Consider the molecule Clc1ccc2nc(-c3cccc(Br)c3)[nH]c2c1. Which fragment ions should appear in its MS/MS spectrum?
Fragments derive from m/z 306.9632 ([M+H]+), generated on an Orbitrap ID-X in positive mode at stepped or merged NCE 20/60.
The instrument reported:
**above 30% of base peak** 228.0449, 306.9632
**5-30%** 98.9996, 126.0105, 193.0761, 227.0372
**below 5%** 192.0683, 271.9944
